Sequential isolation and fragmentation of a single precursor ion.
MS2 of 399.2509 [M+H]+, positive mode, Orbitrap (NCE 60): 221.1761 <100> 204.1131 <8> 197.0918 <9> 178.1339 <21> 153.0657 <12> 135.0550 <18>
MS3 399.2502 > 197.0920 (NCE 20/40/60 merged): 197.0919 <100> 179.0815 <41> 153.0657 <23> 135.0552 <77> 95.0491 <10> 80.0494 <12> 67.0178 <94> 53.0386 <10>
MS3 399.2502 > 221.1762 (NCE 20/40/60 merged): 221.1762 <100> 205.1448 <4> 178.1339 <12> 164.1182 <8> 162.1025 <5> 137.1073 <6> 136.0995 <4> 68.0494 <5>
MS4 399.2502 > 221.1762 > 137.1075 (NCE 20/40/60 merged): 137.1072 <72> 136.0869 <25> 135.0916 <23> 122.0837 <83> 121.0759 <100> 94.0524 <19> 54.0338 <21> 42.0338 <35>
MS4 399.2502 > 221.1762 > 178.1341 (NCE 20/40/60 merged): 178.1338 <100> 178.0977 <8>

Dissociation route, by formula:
C21H31N6O2+ -(C9H10N2O2)-> C12H21N4+ -(C4H8N2)-> C8H13N2+
C21H31N6O2+ -(C9H10N2O2)-> C12H21N4+ -(C2H5N)-> C10H16N3+
formula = C21H30N6O2
smiles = Cc1cc(N2CCN(C(=O)c3n[nH]c4c3CC(C)OC4C)CC2)nc(C(C)C)n1
